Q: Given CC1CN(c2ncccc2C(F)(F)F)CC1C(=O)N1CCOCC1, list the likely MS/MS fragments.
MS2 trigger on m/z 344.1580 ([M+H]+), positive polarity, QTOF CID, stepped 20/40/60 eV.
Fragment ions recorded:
s (> 30 %): [237.085,257.091,344.159]
m (5–30 %): [128.032,189.083,217.078,229.096,239.081]
Collision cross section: 172.5
